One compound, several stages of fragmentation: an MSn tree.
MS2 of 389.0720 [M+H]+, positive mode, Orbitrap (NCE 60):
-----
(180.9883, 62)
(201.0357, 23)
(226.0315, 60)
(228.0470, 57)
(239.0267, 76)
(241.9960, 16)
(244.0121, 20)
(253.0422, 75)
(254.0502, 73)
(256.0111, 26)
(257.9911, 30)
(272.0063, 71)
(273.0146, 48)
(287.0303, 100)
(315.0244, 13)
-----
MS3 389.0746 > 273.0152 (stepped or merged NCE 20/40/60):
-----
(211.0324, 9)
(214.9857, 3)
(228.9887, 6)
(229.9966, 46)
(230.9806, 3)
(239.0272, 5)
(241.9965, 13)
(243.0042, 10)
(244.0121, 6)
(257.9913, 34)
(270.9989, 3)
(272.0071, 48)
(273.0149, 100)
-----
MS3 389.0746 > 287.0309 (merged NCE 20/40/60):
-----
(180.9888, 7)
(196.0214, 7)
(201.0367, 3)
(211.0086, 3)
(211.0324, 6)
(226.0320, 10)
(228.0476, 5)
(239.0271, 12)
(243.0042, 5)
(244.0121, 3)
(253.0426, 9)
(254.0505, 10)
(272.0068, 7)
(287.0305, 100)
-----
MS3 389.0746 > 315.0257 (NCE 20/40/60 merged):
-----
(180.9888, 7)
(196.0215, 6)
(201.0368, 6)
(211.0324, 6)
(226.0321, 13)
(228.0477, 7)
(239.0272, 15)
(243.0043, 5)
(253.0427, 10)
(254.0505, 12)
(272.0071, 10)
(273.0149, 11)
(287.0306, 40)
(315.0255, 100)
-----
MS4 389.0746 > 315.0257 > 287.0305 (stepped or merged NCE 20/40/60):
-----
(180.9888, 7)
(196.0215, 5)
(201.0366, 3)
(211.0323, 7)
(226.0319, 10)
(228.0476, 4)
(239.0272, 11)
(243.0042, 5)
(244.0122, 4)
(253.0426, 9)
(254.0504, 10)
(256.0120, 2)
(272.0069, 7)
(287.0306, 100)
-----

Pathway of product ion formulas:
C17H17N4O3S2+ -(C4H8N2O2)-> C13H9N2OS2+
C17H17N4O3S2+ -(C3H6N2O2)-> C14H11N2OS2+
C17H17N4O3S2+ -(C2H6N2O)-> C15H11N2O2S2+ -(CO)-> C14H11N2OS2+
FORMULA: C17H16N4O3S2
SMILES: CNC(=O)NC(=O)CSc1ncnc2scc(-c3cccc(OC)c3)c12
